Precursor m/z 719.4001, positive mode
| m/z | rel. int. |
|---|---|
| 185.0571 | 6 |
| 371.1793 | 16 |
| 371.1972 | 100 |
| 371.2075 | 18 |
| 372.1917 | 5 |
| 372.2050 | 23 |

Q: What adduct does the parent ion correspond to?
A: [2M+Na]+
Q: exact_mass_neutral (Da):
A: 348.2049
Q: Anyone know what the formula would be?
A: C19H28N2O4
Q: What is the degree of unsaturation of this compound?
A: 7
Q: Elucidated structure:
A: c12cccc(OCC(=O)N3CCOC(CN(C)C)C3)c1OC(C)(C)C2
Q: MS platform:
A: Bruker timsTOF Pro 2
Q: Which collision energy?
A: 60 eV
Q: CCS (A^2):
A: 274.5
